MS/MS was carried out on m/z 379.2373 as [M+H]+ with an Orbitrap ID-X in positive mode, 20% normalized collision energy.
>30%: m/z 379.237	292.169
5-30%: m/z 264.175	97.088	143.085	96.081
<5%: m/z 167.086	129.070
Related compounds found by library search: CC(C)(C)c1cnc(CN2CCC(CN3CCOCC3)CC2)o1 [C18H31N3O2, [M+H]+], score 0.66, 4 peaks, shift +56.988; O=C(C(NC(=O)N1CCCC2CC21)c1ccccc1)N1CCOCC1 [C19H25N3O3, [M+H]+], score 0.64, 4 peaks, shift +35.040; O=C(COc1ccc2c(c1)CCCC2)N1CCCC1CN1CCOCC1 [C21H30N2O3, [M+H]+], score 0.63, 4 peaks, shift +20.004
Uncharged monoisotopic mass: 378.2307
Which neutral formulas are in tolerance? C16H34N4O4S (-0.1 ppm), C24H30N2O2 (-1.9 ppm), C18H35ClN2O4 (+3.9 ppm), C19H33F3N2S (-4.3 ppm); 19 CHNOPSFCl formulas within 5 ppm
Give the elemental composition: C24H30N2O2
Name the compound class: Benzene and substituted derivatives / Diphenylmethanes
SMILES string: CCN1CC(CCN2CCOCC2)C(c2ccccc2)(c2ccccc2)C1=O
Can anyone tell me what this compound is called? doxapram
